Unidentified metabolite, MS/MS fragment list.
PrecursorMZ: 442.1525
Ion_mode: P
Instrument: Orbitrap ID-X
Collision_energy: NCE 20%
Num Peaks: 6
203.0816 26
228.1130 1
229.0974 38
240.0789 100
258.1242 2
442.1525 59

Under [M+H]+, neutral M equals 442.1525 - 1.0073 = 441.1452 Da.
Candidate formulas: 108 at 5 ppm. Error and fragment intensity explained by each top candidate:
C22H24N3O5P -0.3 ppm, 100%
C23H24ClN3O4 -0.7 ppm, 100%
C14H25F6N5S2 -0.8 ppm, 100%
C21H20FN5O5 +0.9 ppm, 100%
Although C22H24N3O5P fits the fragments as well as C23H24ClN3O4 does, the formula is C23H24ClN3O4 (-0.7 ppm, RDBE 13).
Peak-by-peak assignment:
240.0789 C12H15ClNO2+, loss of C11H10N2O2
229.0974 C13H13N2O2+, loss of C10H12ClNO2
203.0816 C11H11N2O2+, loss of C12H14ClNO2
Matched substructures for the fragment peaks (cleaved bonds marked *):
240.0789 *CCNC(=O)COc1cc(C)c(Cl)c(C)c1
229.0974 *CCn1nc(-c2ccc(OC)cc2)ccc1=O
203.0816 *n1nc(-c2ccc(OC)cc2)ccc1=O
Taken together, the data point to COc1ccc(-c2ccc(=O)n(CCNC(=O)COc3cc(C)c(Cl)c(C)c3)n2)cc1 (C23H24ClN3O4).
